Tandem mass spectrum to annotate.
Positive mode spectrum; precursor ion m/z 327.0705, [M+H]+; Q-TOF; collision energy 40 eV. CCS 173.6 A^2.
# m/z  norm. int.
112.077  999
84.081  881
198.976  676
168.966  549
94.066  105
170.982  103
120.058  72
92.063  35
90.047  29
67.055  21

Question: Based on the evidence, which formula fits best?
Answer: C14H19BrN2O2
Question: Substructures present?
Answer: amide, methoxy, secondary amine, benzene ring, piperidine, aryl bromide
Question: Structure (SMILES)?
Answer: c1cc(Br)cc(CNC(=O)C2CCNCC2)c1OC
